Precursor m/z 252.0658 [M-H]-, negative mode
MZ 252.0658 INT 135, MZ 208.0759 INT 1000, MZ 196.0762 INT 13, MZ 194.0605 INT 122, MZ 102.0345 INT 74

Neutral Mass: 253.0739
Formula: C15H11NO3
Fragments: 208.0759 C14H10NO-; 194.0605 C13H8NO-
Class: Organoheterocyclic compounds > Quinolines and derivatives > Benzoquinolines
Name: Cridanimod
Smiles: O=C(O)Cn1c2ccccc2c(=O)c2ccccc21
Instrument: Orbitrap ID-X
Collision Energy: stepped or merged NCE 15/20/60
